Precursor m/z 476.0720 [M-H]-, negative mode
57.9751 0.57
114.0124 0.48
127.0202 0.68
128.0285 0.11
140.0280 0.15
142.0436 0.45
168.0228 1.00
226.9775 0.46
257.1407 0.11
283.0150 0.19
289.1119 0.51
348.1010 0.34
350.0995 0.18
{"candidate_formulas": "C21H21Cl2N5O2S (-0.1 ppm), C20H20F4NO4PS (+1.3 ppm), C18H16ClN7O7 (-1.5 ppm), C12H20ClF4N3O10 (+4.1 ppm); 207 CHNOPSFCl formulas within 5 ppm", "formula": "C21H21Cl2N5O2S", "fragments": "283.0150 C11H9Cl2N4O-; 168.0228 C8H7ClNO-; 142.0436 C7H9ClN-; 128.0285 C4H6N3S-; 57.9751 CNS-", "groups": "amide; thioether; benzene ring; aryl chloride", "smiles": "c1(C(C)NC(=O)CSc2nnc(CC(=O)Nc3ccc(Cl)c(Cl)c3)n2C)ccccc1", "instrument": "Orbitrap ID-X", "collision_energy": "NCE 45"}
